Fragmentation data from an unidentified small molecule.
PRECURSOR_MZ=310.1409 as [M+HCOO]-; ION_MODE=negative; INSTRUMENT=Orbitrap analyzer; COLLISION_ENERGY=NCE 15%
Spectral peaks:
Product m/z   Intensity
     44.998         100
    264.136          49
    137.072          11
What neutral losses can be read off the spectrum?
CH2O2 (formic acid from the adduct) to 264.136
Determine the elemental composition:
C13H19N3O3
Give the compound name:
1-(6-methoxy-2-methylpyridin-3-yl)-3-[(oxolan-2-yl)methyl]urea
What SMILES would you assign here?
COc1ccc(NC(=O)NCC2CCCO2)c(C)n1
